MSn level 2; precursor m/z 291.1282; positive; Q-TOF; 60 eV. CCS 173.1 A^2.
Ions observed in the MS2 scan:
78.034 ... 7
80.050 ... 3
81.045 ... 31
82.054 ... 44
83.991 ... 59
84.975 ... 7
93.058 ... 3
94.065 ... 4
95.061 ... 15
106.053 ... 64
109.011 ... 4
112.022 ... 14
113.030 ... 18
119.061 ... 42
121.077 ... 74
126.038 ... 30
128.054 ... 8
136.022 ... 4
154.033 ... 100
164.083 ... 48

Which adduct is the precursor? [M+H]+
Which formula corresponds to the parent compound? C14H18N4OS
Canonical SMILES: N(C(=O)c1csc(C(C)C)n1)C1CCc2nccn2C1
Name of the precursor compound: N-{5H,6H,7H,8H-imidazo[1,2-a]pyridin-6-yl}-2-(propan-2-yl)-1,3-thiazole-4-carboxamide
